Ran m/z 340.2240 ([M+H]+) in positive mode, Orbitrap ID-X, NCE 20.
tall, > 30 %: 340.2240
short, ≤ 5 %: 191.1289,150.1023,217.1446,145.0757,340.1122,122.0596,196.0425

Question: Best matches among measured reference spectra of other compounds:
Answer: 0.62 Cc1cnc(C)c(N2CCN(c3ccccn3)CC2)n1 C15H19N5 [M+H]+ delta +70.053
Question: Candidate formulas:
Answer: C10H29N9O2S (+0.7 ppm), C18H25N7 (-1.2 ppm), C20H28F3N (-1.9 ppm), C15H31F2N3OS (+3.3 ppm), C15H26FN7O (-4.6 ppm); 11 CHNOPSFCl formulas within 5 ppm
Question: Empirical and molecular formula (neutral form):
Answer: C18H25N7
Question: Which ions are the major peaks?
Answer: 191.1289 C10H15N4+
Question: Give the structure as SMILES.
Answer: CCc1cc(N2CCN(c3nccc(N4CCCC4)n3)CC2)ncn1
